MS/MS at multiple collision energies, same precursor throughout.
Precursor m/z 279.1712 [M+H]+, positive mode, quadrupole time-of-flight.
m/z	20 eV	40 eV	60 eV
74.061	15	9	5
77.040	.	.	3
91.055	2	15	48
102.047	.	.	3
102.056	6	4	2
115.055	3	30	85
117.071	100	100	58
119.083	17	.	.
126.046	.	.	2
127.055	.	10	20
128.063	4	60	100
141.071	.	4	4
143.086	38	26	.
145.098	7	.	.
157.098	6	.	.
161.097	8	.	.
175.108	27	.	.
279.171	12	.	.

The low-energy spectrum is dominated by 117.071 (C9H9+), the high-energy spectrum by 128.063 (C10H8+).
Fragments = 175.108 C7H15N2O3+, 143.086 C11H11+, 128.063 C10H8+, 127.055 C10H7+, 119.083 C4H11N2O2+, 117.071 C9H9+, 115.055 C9H7+, 91.055 C7H7+
Formula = C15H22N2O3
Smiles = CN(CCO)C(=O)NC1CCOC(c2ccccc2)C1
